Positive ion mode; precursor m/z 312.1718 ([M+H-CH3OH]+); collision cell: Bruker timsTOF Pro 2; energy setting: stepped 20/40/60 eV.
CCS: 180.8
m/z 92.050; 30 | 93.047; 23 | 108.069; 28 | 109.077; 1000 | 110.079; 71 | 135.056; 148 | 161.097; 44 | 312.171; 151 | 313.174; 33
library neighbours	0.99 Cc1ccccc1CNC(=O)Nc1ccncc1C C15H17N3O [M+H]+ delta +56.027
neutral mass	343.1896
formula	C19H25N3O3
fragments	135.056 C7H7N2O+, 109.077 C6H9N2+
groups	methoxy, urea, benzene ring, pyridine
smiles	CCCOc1ccc(CNC(=O)N(C)Cc2cccc(OC)c2)cn1
